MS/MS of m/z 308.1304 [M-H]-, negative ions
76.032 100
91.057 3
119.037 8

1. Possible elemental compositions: C9H20FN7O2S (-2.1 ppm), C10H21FN5O3P (+3.5 ppm), C19H19NO3 (+3.8 ppm), C13H20N5O2P (+7.2 ppm); 29 CHNOPSFCl formulas within 10 ppm
2. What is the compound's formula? C19H19NO3
3. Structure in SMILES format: O=C(O)c1ccc(C(=O)NC(Cc2ccccc2)C2CC2)cc1
4. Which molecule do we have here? 4-[(1-cyclopropyl-2-phenylethyl)carbamoyl]benzoic acid
5. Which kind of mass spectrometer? Bruker timsTOF Pro 2
6. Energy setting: 60 eV
7. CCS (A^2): 189.8
